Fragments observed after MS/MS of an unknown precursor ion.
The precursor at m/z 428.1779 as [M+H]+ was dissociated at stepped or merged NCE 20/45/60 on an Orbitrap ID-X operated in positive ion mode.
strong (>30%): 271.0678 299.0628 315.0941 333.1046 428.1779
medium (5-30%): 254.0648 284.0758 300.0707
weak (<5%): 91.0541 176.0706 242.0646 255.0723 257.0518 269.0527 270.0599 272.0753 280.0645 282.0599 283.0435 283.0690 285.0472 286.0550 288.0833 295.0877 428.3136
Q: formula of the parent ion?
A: C23H24F2N3O3+
Q: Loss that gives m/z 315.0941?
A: C6H11NO
Q: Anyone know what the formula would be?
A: C23H23F2N3O3
Q: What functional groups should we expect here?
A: amide; methoxy; aniline nitrogen; benzene ring; pyridine; piperidine; aryl fluoride
Q: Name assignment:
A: N-(3,4-DIFLUOROPHENYL)-6,7-DIMETHOXY-2-(PIPERIDINE-1-CARBONYL)QUINOLIN-4-AMINE
Q: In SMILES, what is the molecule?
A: COc1cc2nc(C(=O)N3CCCCC3)cc(Nc3ccc(F)c(F)c3)c2cc1OC
